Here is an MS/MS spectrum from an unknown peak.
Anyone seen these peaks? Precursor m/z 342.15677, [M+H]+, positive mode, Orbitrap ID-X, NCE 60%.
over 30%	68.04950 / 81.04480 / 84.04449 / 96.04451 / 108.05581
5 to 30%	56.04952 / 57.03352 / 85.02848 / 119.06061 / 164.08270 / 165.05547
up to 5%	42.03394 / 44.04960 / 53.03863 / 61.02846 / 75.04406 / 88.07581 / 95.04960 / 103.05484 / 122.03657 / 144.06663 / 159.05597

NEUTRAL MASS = 341.1488
PRECURSOR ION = C17H20N5O3+
FRAGMENTS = 96.04451 C5H6NO+, 81.04480 C4H5N2+, 68.04950 C4H6N+
FORMULA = C17H19N5O3
RDBE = 11
GROUPS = ester, amide, methoxy, benzene ring, imidazole, pyrazole
SMILES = COC(=O)C(C)(Cn1cnc2ccccc21)NC(=O)Cn1cccn1
